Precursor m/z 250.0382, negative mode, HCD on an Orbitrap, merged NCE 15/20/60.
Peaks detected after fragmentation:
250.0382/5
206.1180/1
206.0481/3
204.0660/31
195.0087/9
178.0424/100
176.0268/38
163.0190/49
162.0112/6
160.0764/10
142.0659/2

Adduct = [M-H]-
Formula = C11H10ClN3O2
Groups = carboxylic acid, benzene ring, aryl chloride
Smiles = Cc1c(CC(=O)O)nnn1-c1cccc(Cl)c1
